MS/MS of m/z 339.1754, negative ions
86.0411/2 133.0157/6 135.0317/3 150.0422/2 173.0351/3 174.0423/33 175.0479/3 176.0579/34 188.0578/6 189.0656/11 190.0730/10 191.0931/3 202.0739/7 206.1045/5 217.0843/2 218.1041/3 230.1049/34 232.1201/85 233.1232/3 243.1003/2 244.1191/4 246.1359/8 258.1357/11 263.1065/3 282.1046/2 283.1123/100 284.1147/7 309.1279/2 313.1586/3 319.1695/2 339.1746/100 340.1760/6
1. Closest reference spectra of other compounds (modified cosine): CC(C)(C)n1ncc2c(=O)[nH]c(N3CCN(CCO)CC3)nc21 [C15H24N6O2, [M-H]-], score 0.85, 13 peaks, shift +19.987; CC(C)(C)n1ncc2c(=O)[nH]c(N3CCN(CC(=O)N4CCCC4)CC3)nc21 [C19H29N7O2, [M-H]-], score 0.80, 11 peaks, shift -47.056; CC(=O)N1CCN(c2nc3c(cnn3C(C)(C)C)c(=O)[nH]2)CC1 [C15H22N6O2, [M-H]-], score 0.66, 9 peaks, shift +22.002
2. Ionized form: [M-H]-
3. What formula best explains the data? C15H22F2N6O
4. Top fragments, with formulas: 283.1123 C11H13F2N6O-, 258.1357 C13H16N5O-, 232.1201 C11H14N5O-, 230.1049 C11H12N5O-, 190.0730 C8H8N5O-, 189.0656 C8H7N5O-, 176.0579 C7H6N5O-, 174.0423 C7H4N5O-
5. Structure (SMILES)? C1CN(CC(F)F)CCN1c1nc2c(cnn2C(C)(C)C)c(=O)[nH]1
6. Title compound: 1-tert-butyl-6-[4-(2,2-difluoroethyl)piperazin-1-yl]-1H,4H,5H-pyrazolo[3,4-d]pyrimidin-4-one
7. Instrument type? Bruker timsTOF Pro 2
8. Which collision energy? 40 eV
9. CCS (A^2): 185.7
